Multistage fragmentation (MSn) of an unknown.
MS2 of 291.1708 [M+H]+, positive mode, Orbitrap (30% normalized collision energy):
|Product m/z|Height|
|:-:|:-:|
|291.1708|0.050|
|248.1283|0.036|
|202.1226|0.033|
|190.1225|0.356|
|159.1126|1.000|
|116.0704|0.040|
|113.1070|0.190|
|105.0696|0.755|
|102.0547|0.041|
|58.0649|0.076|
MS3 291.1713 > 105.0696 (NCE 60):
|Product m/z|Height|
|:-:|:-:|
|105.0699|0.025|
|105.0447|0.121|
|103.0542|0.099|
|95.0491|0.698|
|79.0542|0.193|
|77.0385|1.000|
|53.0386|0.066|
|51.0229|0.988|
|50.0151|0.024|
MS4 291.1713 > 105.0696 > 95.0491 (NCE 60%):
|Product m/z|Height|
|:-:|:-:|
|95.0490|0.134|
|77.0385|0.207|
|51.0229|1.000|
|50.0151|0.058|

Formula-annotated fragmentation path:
C16H23N2O3+ -(C8H14N2O3)-> C8H9+
Formula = C16H22N2O3
Smiles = CC(C(=O)N1CCCN(CC(=O)O)CC1)c1ccccc1
